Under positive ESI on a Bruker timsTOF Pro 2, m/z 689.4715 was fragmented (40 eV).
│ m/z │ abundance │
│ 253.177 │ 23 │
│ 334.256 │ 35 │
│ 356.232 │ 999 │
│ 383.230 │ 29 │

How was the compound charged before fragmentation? [2M+Na]+. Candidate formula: C19H31N3O2. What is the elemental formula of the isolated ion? C38H62N6NaO4+. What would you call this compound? 2-(cyclohexyloxy)-1-{3-[(1-methyl-1H-pyrazol-4-yl)methyl]pyrrolidin-1-yl}butan-1-one. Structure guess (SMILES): CCC(OC1CCCCC1)C(=O)N1CCC(Cc2cnn(C)c2)C1.
